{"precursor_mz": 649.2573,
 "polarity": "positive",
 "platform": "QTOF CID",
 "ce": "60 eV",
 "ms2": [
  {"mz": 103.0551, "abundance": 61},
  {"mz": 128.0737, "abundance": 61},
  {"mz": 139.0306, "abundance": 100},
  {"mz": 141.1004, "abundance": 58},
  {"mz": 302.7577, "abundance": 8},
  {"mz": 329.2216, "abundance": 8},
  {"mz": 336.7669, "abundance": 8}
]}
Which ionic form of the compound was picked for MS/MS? [2M+H]+. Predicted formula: C16H21ClN2O3. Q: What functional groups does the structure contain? carboxylic acid; amide; tertiary amine; benzene ring; pyrrolidine; aryl chloride. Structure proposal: CC(c1ccc(Cl)cc1)N(C)C(=O)CN1CCCC1C(=O)O. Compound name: (2R)-1-({[1-(4-chlorophenyl)ethyl](methyl)carbamoyl}methyl)pyrrolidine-2-carboxylic acid.
